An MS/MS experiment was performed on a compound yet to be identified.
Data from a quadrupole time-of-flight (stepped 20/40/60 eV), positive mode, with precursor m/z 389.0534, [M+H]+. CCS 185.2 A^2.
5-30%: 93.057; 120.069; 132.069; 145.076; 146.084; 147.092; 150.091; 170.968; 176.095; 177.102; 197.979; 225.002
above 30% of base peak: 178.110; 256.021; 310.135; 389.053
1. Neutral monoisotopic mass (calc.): 388.0456
2. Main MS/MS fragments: 310.135 C15H22N2O3S+; 256.021 C10H13BrN2O+; 178.110 C10H14N2O+
3. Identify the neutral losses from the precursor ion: Br (a bromine radical) to 310.135
4. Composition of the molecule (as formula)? C15H21BrN2O3S
5. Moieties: aniline nitrogen, sulfonamide, benzene ring, morpholine, aryl bromide
6. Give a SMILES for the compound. C=CCCCS(=O)(=O)Nc1cc(N2CCOCC2)ccc1Br
